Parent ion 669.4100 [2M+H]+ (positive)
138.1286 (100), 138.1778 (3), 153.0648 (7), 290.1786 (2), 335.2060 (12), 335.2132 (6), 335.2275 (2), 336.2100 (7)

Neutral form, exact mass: 334.2005. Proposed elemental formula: C17H26N4O3. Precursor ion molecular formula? C34H53N8O6+. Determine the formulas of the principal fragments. 335.2060 C17H27N4O3+, 153.0648 C7H9N2O2+, 138.1286 C9H16N+. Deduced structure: CCn1cc(CNC(=O)C2NCCC3CCCCC32)c(=O)[nH]c1=O. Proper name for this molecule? N-[(1-ethyl-2,4-dioxo-1,2,3,4-tetrahydropyrimidin-5-yl)methyl]-decahydroisoquinoline-1-carboxamide. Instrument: Bruker timsTOF Pro 2. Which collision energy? 60 eV. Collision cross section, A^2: 251.1.
